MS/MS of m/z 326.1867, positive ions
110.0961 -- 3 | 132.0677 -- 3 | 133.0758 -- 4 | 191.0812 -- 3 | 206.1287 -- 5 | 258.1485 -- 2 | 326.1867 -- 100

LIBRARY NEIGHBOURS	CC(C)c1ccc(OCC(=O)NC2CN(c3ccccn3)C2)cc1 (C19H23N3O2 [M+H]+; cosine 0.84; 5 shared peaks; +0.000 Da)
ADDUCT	[M+H]+
FORMULA	C19H23N3O2
FRAGMENTS	206.1287 C11H16N3O+; 191.0812 C10H11N2O2+; 133.0758 C8H9N2+
GROUPS	amide, benzene ring, pyrimidine
SMILES	O=C(Cn1cnc2c(c1=O)CCCC2)NCCCc1ccccc1
INSTRUMENT	Orbitrap ID-X
COLLISION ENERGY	NCE 20%
